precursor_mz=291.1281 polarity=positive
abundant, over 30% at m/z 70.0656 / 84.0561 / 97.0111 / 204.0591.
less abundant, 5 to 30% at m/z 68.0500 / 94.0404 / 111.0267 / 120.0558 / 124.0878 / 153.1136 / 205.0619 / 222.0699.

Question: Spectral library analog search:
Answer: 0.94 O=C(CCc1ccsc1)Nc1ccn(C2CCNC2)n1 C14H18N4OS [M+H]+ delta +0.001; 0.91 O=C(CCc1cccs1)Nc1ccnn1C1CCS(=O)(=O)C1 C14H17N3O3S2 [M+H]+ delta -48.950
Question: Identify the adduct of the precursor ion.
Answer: [M+H]+
Question: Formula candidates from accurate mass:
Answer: C9H21F2N2O4P (+0.4 ppm), C14H18N4OS (+2.4 ppm), C8H18ClF3N6 (-8.7 ppm); 28 CHNOPSFCl formulas within 10 ppm
Question: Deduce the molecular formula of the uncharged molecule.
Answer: C14H18N4OS
Question: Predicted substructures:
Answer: amide, secondary amine, pyrrolidine, thiophene, pyrazole
Question: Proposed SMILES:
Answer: O=C(CCc1cccs1)Nc1ccn(C2CCNC2)n1
Question: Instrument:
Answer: Bruker timsTOF Pro 2
Question: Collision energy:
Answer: 40 eV
Question: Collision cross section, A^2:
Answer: 167.4
